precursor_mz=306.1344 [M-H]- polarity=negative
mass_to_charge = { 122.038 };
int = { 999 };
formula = C16H21NO5
smiles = O=C(O)C1(NC(=O)c2cc(OC)cc(OC)c2)CCCCC1
instrument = Bruker timsTOF Pro 2
collision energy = 60 eV
ccs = 179.9
